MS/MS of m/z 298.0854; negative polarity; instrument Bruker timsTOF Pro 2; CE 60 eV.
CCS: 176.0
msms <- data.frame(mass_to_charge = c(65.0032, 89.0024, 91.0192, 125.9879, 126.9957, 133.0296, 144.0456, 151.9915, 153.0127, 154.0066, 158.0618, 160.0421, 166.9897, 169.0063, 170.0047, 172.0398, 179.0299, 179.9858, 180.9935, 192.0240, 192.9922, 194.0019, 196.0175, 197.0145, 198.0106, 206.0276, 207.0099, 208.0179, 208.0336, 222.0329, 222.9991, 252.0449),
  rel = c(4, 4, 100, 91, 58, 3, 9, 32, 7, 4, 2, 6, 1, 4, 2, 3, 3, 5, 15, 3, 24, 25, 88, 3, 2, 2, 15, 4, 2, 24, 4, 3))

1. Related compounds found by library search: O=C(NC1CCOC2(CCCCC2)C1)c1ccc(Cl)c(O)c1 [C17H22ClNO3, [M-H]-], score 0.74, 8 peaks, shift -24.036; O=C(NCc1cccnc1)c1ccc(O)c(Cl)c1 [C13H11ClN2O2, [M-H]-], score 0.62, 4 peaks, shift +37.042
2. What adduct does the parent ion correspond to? [M-H]-
3. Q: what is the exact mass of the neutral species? 299.0924
4. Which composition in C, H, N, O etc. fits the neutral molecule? C14H18ClNO4
5. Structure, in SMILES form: COCC(NC(=O)c1ccc(Cl)c(O)c1)C1CCCO1
6. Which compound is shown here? 4-chloro-3-hydroxy-N-[2-methoxy-1-(oxolan-2-yl)ethyl]benzamide
